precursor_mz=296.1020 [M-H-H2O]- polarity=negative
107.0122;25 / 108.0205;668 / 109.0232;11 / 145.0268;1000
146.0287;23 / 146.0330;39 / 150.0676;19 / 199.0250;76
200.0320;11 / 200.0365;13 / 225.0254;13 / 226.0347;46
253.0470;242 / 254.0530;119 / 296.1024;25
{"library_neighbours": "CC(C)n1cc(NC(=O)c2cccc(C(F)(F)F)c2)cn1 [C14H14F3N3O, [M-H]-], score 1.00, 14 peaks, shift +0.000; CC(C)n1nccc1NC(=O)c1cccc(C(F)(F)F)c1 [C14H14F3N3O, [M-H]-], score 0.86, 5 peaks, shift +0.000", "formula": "C14H16F3N3O2", "fragments": "253.0470 C11H6F3N3O-, 145.0268 C7H4F3-, 108.0205 C4H2N3O-", "name": "N-ethyl-3-oxo-2-[2-(trifluoromethyl)phenyl]piperazine-1-carboxamide", "smiles": "C1(=O)NCCN(C(=O)NCC)C1c1ccccc1C(F)(F)F", "instrument": "Bruker timsTOF Pro 2", "collision_energy": "40 eV", "ccs": "170.4"}
